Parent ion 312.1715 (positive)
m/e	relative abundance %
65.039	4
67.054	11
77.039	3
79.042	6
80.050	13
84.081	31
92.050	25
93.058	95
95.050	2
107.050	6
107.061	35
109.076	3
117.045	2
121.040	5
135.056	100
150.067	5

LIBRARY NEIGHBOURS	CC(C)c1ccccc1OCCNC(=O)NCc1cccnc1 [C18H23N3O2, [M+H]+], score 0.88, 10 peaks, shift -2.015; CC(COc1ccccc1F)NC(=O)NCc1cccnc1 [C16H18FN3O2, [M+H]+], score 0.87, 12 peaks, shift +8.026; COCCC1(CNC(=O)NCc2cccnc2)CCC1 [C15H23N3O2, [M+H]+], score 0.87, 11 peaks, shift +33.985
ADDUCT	[M+H]+
NEUTRAL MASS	311.1634
FORMULA	C18H21N3O2
FRAGMENTS	135.056 C7H7N2O+; 107.061 C6H7N2+; 93.058 C6H7N+
SMILES	O=C(NCc1cccnc1)NC1CCCC1Oc1ccccc1
INSTRUMENT	Bruker timsTOF Pro 2
COLLISION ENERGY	60 eV
CCS	168.2
